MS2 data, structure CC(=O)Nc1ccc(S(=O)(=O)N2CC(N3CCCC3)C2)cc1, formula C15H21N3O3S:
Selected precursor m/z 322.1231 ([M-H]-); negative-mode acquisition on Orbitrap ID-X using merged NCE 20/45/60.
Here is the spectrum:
strong (>30%): 133.053 [C8H7NO-] 149.047 322.123
medium (5-30%): 122.024 197.014 [C8H7NO3S-] 225.033 [C9H9N2O3S-]
weak (<5%): 77.965 [NO2S-] 79.957 [O3S-] 92.050 [C6H6N-] 94.029 134.024 136.040 198.022 [C8H8NO3S-]
